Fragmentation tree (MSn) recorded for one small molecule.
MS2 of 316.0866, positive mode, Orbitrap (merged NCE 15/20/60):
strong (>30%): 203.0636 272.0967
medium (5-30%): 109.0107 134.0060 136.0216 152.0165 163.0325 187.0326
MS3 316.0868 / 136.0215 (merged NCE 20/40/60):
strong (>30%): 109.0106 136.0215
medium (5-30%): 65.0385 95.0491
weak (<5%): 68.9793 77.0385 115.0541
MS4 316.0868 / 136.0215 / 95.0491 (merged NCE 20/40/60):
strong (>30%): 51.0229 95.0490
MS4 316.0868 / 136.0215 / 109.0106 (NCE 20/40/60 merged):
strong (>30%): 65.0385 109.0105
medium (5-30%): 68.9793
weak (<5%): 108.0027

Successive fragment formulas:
C14H14N5O2S+, minus C7H8N4O2 gives C7H6NS+, minus CHN gives C6H5S+
Adduct	[M+H]+
Formula	C14H13N5O2S
Smiles	O=C(O)c1cn(C2CCN(c3nc4ccccc4s3)C2)nn1
